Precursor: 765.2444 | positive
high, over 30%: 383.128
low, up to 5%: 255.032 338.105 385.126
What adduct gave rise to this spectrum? [2M+H]+
So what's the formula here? C20H19ClN4O2
Predicted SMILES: c1(Cl)ccc(-n2cnc3ccc(C(=O)N4CCCCC4C(N)=O)cc32)cc1
Instrument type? Bruker timsTOF Pro 2
Energy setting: stepped 20/40/60 eV
Collision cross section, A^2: 271.8
